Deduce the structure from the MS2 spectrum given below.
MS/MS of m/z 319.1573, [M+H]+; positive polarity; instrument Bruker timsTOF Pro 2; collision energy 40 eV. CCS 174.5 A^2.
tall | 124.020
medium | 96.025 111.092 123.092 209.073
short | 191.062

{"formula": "C16H19FN4O2", "smiles": "Cc1nn(C)c(C)c1C1OCCC1NC(=O)c1ccncc1F"}
